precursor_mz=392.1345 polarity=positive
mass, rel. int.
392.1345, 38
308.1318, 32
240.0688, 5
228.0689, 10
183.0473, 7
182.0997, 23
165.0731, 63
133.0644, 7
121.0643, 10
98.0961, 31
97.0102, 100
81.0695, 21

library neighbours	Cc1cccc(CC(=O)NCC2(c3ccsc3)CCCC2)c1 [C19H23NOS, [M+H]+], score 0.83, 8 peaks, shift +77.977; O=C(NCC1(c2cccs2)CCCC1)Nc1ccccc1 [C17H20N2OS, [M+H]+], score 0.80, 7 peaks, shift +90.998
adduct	[M+H]+
candidate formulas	C12H27ClN3O7P (-0.7 ppm), C20H25NO3S2 (-0.9 ppm), C19H25Cl2F2NO (-2.3 ppm), C13H31ClN3O2PS2 (-3.0 ppm); 63 CHNOPSFCl formulas within 5 ppm
formula	C20H25NO3S2
groups	amide, sulfone, benzene ring, thiophene
smiles	CS(=O)(=O)c1ccc(CCC(=O)NCC2(c3cccs3)CCCC2)cc1
instrument	Orbitrap ID-X
collision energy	NCE 20/30/60 merged
